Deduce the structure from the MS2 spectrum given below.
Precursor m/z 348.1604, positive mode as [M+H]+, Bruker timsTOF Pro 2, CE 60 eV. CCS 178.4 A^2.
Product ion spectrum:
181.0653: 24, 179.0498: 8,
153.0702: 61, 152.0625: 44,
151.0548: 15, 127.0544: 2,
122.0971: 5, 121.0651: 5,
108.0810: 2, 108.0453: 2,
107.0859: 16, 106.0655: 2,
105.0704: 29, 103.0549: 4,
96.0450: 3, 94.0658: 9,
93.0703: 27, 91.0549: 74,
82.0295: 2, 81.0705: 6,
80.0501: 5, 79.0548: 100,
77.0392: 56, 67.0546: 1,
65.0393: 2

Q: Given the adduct [M+H]+, what is the neutral mass? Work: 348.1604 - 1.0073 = 347.1531 Da.
Tolerance 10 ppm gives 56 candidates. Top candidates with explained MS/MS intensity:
C19H22FNO4 -0.5 ppm, 98%
C15H21N7OS +0.8 ppm, 100%
C22H21NO3 +2.8 ppm, 100%
C16H22N5O2P +5.8 ppm, 100%
Candidate C22H21NO3 preferred (+2.8 ppm, RDBE 13); candidates such as C15H21N7OS achieve the same coverage only with more heteroatom kinds.
Interpreting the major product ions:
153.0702 C12H9+, loss of C10H13NO3
152.0625 C12H8+, loss of C10H14NO3
105.0704 C8H9+, loss of C14H13NO3
93.0703 C7H9+, loss of C15H13NO3
91.0549 C7H7+, loss of C15H15NO3
79.0548 C6H7+, loss of C16H15NO3
77.0392 C6H5+, loss of C16H17NO3; phenyl
This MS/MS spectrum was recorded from c1ccc(-c2ccccc2C(=O)N2CC3CC=CCC3C2)c(C(=O)O)c1, which has the formula C22H21NO3.
